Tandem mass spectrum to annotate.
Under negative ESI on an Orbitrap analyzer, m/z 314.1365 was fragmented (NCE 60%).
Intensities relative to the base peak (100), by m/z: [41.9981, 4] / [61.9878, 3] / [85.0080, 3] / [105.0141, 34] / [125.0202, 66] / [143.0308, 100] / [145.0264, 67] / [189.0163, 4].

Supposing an [M-H]- ion, M works out to 314.1365 + 1.0073 = 315.1438 Da.
Of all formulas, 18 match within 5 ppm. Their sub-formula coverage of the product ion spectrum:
C19H19F2NO +1.0 ppm, 74%
C10H22FN3O7 -1.3 ppm, 87%
C16H20F3NO2 -2.7 ppm, 99%
C11H26FN3O2S2 -4.0 ppm, 86%
Looks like C16H20F3NO2 is the answer: fragments fit, -2.7 ppm, RDBE 6.
Assigned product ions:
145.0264 C7H4F3-, loss of C9H15NO2
125.0202 C7H3F2-, loss of C9H16FNO2
105.0141 C7H2F-, loss of C9H17F2NO2
41.9981 CNO-, loss of C15H19F3O; cyanate
Structural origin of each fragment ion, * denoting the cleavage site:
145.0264 *c1ccc(C(F)F)c(F)c1
Identified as CC(C)(NC(=O)c1ccc(C(F)F)c(F)c1)C1CCOCC1 (molecular formula C16H20F3NO2).
